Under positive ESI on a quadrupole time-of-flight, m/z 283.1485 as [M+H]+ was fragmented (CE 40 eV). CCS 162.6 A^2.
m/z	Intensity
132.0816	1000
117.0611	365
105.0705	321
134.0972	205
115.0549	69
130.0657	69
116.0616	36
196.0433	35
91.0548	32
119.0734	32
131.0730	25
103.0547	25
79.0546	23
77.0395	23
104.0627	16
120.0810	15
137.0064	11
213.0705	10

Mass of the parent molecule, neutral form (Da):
282.1402
So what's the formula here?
C14H22N2O2S
Please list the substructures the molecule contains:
sulfonamide; benzene ring
Can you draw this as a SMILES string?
CC(C)C(C)NS(=O)(=O)N1CCc2ccccc2C1
